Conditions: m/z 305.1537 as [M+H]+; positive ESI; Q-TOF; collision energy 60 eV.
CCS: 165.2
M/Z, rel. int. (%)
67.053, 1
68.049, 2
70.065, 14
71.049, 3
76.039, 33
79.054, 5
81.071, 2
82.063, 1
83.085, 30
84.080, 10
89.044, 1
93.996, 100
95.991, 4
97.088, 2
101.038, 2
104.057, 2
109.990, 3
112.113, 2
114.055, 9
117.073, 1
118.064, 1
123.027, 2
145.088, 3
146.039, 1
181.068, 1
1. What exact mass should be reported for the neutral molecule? 304.1457
2. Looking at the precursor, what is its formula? C13H25N2O4S+
3. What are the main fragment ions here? 93.996 CH4NO2S+; 83.085 C6H11+; 76.039 C2H6NO2+
4. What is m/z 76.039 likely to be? C2H6NO2+
5. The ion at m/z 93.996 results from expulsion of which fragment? C12H21NO2
6. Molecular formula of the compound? C13H24N2O4S
7. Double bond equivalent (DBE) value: 3
8. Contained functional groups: carboxylic acid; sulfonamide
9. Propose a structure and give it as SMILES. O=C(O)CN(CC1CC1)S(=O)(=O)N(C)C1CCCCC1
